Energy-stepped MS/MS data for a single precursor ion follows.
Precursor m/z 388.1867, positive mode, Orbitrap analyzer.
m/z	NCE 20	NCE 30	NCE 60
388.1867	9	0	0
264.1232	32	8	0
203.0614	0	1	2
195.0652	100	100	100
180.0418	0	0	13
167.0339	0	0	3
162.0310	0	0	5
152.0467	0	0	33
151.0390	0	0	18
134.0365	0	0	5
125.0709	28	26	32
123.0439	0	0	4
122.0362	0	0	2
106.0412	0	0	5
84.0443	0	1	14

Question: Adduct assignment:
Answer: [M+H]+
Question: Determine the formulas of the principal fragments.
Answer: 264.1232 C14H18NO4+, 195.0652 C10H11O4+, 180.0418 C9H8O4+, 152.0467 C8H8O3+, 151.0390 C8H7O3+, 125.0709 C6H9N2O+, 84.0443 C4H6NO+
Question: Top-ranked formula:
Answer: C20H25N3O5
Question: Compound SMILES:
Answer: COc1ccc(C(=O)N2CCC(Oc3cc(C)nc(C)n3)C2)c(OC)c1OC
